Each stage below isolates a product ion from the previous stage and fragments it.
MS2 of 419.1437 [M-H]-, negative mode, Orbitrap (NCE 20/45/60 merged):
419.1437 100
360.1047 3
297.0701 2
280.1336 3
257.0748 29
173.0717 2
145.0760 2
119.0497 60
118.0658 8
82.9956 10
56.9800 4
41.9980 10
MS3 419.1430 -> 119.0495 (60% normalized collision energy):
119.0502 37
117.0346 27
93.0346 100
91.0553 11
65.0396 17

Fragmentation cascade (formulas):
C24H23N2O3S- -(C16H16N2O2S)-> C8H7O-
1. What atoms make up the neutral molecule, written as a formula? C24H24N2O3S
2. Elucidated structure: COc1ccc(CCC(=O)Nc2ccc3c(c2)CN(C(=O)c2cccs2)CC3)cc1
